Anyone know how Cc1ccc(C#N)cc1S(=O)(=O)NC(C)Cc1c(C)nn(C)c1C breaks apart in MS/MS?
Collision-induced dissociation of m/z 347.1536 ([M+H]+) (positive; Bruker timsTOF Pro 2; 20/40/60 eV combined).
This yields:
  pico 82.0655 intens. 6
  pico 94.0656 intens. 4 <C6H8N+>
  pico 95.0710 intens. 4
  pico 109.0766 intens. 8 <C6H9N2+>
  pico 111.0923 intens. 4 <C6H11N2+>
  pico 121.0765 intens. 2 <C7H9N2+>
  pico 123.0924 intens. 20 <C7H11N2+>
  pico 135.0921 intens. 2 <C8H11N2+>
  pico 136.1006 intens. 4 <C8H12N2+>
  pico 151.1239 intens. 86 <C9H15N2+>
  pico 347.1544 intens. 100 <C17H23N4O2S+>
